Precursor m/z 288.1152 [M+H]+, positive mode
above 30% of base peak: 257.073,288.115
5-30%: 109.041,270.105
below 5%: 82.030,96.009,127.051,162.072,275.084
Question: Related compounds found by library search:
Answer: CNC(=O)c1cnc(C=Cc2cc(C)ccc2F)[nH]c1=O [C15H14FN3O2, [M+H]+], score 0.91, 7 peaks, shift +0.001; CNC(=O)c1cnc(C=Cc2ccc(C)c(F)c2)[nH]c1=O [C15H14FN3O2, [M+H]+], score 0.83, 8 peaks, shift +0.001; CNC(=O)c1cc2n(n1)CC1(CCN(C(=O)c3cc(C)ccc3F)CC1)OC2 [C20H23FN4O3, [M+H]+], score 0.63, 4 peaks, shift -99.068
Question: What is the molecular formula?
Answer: C15H14FN3O2
Question: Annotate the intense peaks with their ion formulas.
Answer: 270.105 C15H13FN3O+; 257.073 C14H10FN2O2+
Question: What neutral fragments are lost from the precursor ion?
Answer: H2O (water) to 270.105, CH5N (methylamine) to 257.073
Question: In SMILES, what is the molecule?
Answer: CNC(=O)c1cnc(C=Cc2ccc(F)c(C)c2)[nH]c1=O
Question: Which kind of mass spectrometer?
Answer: Bruker timsTOF Pro 2
Question: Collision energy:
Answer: 20 eV
Question: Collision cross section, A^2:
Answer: 171.7
